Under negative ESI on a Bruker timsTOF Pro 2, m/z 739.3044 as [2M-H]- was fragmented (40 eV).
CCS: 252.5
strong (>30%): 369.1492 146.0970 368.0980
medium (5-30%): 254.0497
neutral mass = 370.1562
formula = C17H26N2O5S
smiles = CCC(Cc1ccc(NS(=O)(=O)N2CCC(OC)CC2)cc1)C(=O)O
